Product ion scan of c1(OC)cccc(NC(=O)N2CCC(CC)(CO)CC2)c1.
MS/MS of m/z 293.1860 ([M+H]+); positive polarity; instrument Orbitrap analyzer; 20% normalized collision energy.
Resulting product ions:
144.1379	100	C8H18NO+
293.1864	59	C16H25N2O3+
170.1175	15	C9H16NO2+
126.1274	9	C8H16N+
69.0695	8	C5H9+
